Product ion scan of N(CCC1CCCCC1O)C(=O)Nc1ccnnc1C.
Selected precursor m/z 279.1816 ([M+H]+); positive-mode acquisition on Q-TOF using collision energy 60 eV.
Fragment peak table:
intense [> 30 %]: m/z 110.0720 [C5H8N3+]
moderate [5–30 %]: m/z 83.0614 [C4H7N2+], 136.0510 [C6H6N3O+]
faint [≤ 5 %]: m/z 81.0457 [C4H5N2+], 81.0707 [C6H9+], 93.0459 [C5H5N2+]
Collision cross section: 247.8
